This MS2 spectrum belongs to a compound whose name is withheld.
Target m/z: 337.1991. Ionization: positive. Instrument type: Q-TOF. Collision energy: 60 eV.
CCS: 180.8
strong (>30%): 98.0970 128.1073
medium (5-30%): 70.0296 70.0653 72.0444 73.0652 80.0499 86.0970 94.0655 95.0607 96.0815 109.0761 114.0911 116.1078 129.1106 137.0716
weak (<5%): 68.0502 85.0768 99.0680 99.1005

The [M+H]+ assignment implies a neutral mass of 337.1991 - 1.0073 = 336.1918 Da.
Elemental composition C15H24N6O3 (+2.5 ppm, RDBE 7), picked from 29 formulas within 10 ppm.
Fragment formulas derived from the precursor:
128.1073 C7H14NO+, loss of C8H11N5O2
98.0970 C6H12N+, loss of C9H13N5O3
94.0655 C6H8N+, loss of C9H17N5O3
70.0653 C4H8N+, loss of C11H17N5O3
70.0296 C3H4NO+, loss of C12H21N5O2
Our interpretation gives 4-({1-[2-(2,2-dimethylmorpholin-4-yl)-2-oxoethyl]-1H-1,2,3-triazol-4-yl}methyl)piperazin-2-one (C15H24N6O3): CC1(C)CN(C(=O)Cn2cc(CN3CCNC(=O)C3)nn2)CCO1
